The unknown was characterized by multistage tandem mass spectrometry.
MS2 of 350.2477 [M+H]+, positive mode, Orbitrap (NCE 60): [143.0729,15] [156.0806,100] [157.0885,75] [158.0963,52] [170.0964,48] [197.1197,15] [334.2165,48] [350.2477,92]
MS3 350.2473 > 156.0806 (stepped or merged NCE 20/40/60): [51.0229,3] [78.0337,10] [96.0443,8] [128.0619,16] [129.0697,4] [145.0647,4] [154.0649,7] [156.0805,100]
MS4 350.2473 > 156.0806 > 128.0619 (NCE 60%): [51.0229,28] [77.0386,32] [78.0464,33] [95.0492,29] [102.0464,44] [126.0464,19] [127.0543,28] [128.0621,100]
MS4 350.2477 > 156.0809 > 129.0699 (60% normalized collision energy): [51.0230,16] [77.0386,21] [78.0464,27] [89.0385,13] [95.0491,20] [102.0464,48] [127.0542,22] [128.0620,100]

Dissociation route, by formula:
C24H32NO+ -(C13H22O)-> C11H10N+ -(CH2N)-> C10H8+
C24H32NO+ -(C13H22O)-> C11H10N+ -(CHN)-> C10H9+
Formula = C24H31NO
Class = Androstane steroids
Smiles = CC12CCC(O)CC1=CCC1C2CCC2(C)C(c3cccnc3)=CCC12
Name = Abiraterone
